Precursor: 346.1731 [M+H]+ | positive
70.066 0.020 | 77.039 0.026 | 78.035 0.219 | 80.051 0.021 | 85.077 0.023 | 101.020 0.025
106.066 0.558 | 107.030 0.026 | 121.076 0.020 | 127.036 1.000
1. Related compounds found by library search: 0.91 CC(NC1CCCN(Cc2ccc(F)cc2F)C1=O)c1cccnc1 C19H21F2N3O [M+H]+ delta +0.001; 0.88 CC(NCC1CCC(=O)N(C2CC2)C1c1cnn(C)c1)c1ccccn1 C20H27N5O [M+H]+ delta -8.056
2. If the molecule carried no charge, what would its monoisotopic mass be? 345.1653
3. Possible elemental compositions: C19H21F2N3O (+1.6 ppm), C14H21F6N3 (+5.4 ppm), C10H27N5O6S (-6.9 ppm), C11H22F3N5O4 (+10.0 ppm); 45 CHNOPSFCl formulas within 10 ppm
4. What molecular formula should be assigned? C19H21F2N3O
5. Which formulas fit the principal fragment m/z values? 127.036 C7H5F2+; 106.066 C7H8N+
6. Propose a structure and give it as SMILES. CC(NC1CCCN(Cc2ccc(F)cc2F)C1=O)c1ccccn1
7. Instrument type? Bruker timsTOF Pro 2
8. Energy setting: 60 eV
9. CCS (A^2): 178.9
